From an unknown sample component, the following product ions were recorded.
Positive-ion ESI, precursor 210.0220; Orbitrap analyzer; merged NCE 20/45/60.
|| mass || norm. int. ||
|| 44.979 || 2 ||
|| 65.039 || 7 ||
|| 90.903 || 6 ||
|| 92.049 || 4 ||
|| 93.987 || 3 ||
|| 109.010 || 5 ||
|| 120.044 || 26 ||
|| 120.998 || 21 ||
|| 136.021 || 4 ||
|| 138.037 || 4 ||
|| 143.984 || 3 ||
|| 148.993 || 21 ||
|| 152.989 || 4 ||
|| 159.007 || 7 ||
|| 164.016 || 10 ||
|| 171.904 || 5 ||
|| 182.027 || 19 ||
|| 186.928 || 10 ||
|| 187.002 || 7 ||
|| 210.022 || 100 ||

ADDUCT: [M+H]+
FORMULA: C9H7NO3S
SMILES: COc1ccc2c(C(=O)O)nsc2c1
